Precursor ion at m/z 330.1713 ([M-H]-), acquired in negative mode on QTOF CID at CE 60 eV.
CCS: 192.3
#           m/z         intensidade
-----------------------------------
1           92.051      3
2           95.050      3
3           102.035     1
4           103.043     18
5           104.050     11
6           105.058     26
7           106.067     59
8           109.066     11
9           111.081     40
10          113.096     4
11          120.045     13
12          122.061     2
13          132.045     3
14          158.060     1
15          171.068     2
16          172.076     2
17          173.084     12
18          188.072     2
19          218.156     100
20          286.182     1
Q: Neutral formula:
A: C19H25NO4
Q: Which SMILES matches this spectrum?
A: CC1CCCC(OCc2cccc(NC(=O)C3(C(=O)O)CC3)c2)C1
